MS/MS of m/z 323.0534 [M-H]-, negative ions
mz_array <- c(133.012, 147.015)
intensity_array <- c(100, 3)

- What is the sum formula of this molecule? C14H16N2O3S2
- Molecular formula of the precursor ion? C14H15N2O3S2-
- What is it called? N-[2-oxo-2-(pyrrolidin-1-yl)ethyl]-1-benzothiophene-2-sulfonamide
- Annotated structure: O=C(CNS(=O)(=O)c1cc2ccccc2s1)N1CCCC1
- Instrument: Bruker timsTOF Pro 2
- Energy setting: 60 eV
- Collision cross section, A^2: 174.3
